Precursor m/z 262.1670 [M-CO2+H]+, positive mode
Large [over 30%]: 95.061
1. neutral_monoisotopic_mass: 305.1488
2. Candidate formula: C14H19N5O3
3. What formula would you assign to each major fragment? 95.061 C5H7N2+
4. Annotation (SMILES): Cc1nn(C)cc1CC(=O)NC1COCC1Oc1cn[nH]c1
5. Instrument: Bruker timsTOF Pro 2
6. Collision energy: 40 eV
7. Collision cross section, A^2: 166.7
